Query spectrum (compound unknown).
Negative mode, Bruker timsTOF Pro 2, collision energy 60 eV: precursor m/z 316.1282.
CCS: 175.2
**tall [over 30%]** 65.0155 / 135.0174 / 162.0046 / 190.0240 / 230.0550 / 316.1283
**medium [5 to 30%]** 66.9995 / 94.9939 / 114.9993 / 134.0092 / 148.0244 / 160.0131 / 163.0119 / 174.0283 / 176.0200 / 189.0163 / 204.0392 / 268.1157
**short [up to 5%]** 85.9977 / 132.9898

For [M-H]- the neutral molecule weighs 316.1282 + 1.0073 = 317.1355.
Candidates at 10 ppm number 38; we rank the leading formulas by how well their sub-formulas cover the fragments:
C14H18F3N3O2 +1.2 ppm, 100%
C15H22F2NO2P -0.5 ppm, 98%
C9H24FN5O2S2 -0.2 ppm, 92%
C12H23N5OS2 +3.4 ppm, 92%
C12H15N9O2 +1.9 ppm, 91%
Tied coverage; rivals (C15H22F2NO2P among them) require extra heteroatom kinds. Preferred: C14H18F3N3O2, +1.2 ppm, RDBE 6.
Breaking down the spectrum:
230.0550 C9H7F3N3O-, loss of C5H10O
204.0392 C7H5F3N3O-, loss of C7H12O
190.0240 C6H3F3N3O-, loss of C8H14O
162.0046 C5HF3N2O-, loss of C9H16NO
135.0174 C4H2F3N2-, loss of C10H15NO2
Fragmentation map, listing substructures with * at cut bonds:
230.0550 *C1CCN(C(=O)c2cc(C(F)(F)F)n[nH]2)C1
162.0046 *C(=O)c1cc(C(F)(F)F)n[nH]1
135.0174 *c1cc(C(F)(F)F)n[nH]1
Structure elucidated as O=C(c1cc(C(F)(F)F)n[nH]1)N1CCC(C2CCOCC2)C1; its formula is C14H18F3N3O2.
